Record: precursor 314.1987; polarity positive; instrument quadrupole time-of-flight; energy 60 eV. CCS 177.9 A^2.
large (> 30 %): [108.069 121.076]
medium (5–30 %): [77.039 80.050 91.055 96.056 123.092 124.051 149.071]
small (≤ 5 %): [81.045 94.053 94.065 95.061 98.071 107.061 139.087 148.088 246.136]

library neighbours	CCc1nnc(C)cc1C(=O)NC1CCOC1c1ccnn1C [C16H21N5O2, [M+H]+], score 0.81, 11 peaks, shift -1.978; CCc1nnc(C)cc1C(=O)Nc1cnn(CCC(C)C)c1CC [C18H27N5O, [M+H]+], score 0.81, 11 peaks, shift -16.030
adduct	[M+H]+
neutral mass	313.1903
candidate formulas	C16H28ClN3O (-2.1 ppm), C11H25F2N5O3 (-3.6 ppm), C17H23N5O (+3.7 ppm); 15 CHNOPSFCl formulas within 10 ppm
formula	C17H23N5O
precursor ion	C17H24N5O+
smiles	CCc1nnc(C)cc1C(=O)Nc1cnn(C2CCCC2)c1C
